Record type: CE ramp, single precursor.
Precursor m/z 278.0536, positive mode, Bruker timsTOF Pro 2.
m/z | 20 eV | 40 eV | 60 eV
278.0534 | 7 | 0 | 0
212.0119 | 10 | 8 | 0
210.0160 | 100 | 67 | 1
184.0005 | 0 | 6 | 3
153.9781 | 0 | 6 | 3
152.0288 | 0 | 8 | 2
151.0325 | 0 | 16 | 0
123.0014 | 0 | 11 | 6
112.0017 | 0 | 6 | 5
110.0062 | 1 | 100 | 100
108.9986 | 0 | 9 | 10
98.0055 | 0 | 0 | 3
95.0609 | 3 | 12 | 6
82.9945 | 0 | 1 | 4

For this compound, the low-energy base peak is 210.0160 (C8H8N3S2+) and the high-energy base peak is 110.0062 (C5H4NS+).
Which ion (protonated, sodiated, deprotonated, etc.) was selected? [M+H]+
Main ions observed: 210.0160 C8H8N3S2+; 110.0062 C5H4NS+; 95.0609 C5H7N2+
Which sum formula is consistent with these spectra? C11H11N5S2
Any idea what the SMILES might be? c1csc(-c2nnc(SCCn3cccn3)[nH]2)c1
